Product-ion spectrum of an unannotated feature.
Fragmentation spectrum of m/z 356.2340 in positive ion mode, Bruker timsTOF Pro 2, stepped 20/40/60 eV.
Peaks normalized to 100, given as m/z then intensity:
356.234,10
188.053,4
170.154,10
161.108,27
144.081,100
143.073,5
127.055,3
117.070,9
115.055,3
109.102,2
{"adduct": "[M+H]+", "formula": "C21H29N3O2", "smiles": "N(CCc1cccc2[nH]ccc12)C(=O)NC1CCC2(CCOCC2)CC1"}
